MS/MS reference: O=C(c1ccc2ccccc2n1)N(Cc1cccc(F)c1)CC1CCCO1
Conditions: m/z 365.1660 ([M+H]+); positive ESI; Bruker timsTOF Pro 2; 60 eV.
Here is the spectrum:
83.0292 17
101.0389 4
109.0452 100 C7H6F+
128.0500 56 C9H6N+
